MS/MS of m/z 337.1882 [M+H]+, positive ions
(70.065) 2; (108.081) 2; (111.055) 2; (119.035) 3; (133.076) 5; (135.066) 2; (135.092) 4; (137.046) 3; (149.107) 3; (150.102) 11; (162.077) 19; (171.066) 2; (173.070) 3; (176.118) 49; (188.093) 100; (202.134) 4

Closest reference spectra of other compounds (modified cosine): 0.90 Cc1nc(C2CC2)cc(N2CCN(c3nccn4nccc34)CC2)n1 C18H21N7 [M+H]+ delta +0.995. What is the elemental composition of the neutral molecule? C17H20N8. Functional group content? piperazine; imidazole; pyrimidine. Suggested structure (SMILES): Cc1nc2c(c(N3CCN(c4ncnc5nc[nH]c45)CC3)n1)CCC2. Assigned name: 6-(4-{2-methyl-5H,6H,7H-cyclopenta[d]pyrimidin-4-yl}piperazin-1-yl)-9H-purine. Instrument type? Orbitrap ID-X. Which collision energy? NCE 60.
